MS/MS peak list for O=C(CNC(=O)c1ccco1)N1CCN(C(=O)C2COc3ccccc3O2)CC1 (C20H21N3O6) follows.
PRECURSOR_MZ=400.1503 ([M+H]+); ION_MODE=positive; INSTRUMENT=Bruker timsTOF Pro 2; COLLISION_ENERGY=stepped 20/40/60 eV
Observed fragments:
95.013 (48, C5H3O2+), 124.040 (21, C6H6NO2+), 135.045 (12, C8H7O2+), 141.103 (3, C7H13N2O+), 152.035 (15, C7H6NO3+), 206.082 (4, C11H12NO3+), 249.124 (100, C13H17N2O3+), 400.151 (5, C20H22N3O6+)
CCS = 181.5
